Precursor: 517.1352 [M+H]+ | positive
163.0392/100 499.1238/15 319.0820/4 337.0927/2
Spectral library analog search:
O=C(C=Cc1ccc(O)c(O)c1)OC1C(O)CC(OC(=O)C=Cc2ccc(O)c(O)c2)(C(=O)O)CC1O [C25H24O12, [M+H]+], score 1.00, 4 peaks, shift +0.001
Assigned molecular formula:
C25H24O12
Label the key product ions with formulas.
499.1238 C25H23O11+, 319.0820 C16H15O7+, 163.0392 C9H7O3+
Class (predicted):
Alcohols and polyols
Which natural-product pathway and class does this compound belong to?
Shikimates and Phenylpropanoids / Phenylpropanoids (C6-C3) / Cinnamic acids and derivatives
Give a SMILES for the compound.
O=C(C=Cc1ccc(O)c(O)c1)OC1CC(O)(C(=O)O)CC(OC(=O)C=Cc2ccc(O)c(O)c2)C1O
Which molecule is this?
Dicaffeoylquinic acid
Instrument:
Orbitrap ID-X
CE:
15% (normalized)
